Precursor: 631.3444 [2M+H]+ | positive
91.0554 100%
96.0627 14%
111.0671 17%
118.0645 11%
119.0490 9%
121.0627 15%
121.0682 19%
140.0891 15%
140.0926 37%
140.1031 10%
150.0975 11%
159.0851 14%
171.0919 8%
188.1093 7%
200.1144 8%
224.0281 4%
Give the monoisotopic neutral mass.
315.1695
Elemental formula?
C16H21N5O2
Deduce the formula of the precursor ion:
C32H43N10O4+
Signature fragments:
91.0554 = benzyl/tropylium
Proposed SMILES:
CC(C)(C(=O)O)C(NCc1nnnn1C1CC1)c1ccccc1
MS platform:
Bruker timsTOF Pro 2
Collision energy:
60 eV
CCS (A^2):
242.0
